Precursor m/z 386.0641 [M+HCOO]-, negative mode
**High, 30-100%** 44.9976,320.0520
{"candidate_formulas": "C14H11ClF3N5 (+1.1 ppm), C16H17ClFNO2S (+1.9 ppm), C16H11F4NO3 (-4.7 ppm), C10H19ClF3NO4S (-4.8 ppm); 47 CHNOPSFCl formulas within 5 ppm", "formula": "C16H17ClFNO2S", "smiles": "CC(O)(CNC(=O)Cc1c(F)cccc1Cl)Cc1ccsc1", "name": "2-(2-chloro-6-fluorophenyl)-N-{2-hydroxy-2-[(thiophen-3-yl)methyl]propyl}acetamide", "instrument": "Orbitrap ID-X", "collision_energy": "NCE 15%"}
